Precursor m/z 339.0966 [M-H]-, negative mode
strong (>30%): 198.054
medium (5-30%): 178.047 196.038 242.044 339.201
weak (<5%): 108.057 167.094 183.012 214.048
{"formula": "C16H15F3N2O3", "smiles": "Cn1c(C(=O)N2CCC(C(=O)O)C2)cc2cc(C(F)(F)F)ccc21", "instrument": "Orbitrap ID-X", "collision_energy": "NCE 45%"}
